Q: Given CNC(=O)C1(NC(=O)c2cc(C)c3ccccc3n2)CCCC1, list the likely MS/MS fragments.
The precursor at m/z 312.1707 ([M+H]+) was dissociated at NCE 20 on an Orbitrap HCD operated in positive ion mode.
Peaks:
# intense [above 30% of base peak]
253.134 [C16H17N2O+]
# moderate [5-30%]
281.129 [C17H17N2O2+],141.102 [C7H13N2O+],115.123 [C6H15N2+]
